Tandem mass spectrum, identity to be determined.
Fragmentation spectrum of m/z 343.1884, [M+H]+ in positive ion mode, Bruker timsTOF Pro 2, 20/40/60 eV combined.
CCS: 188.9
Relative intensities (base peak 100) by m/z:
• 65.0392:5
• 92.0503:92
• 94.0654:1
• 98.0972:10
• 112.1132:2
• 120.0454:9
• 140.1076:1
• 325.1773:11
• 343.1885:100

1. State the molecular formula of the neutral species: C17H22N6O2
2. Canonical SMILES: Cc1cccc(C(=O)Nc2ncn(CC(=O)N3CCCCCC3)n2)n1
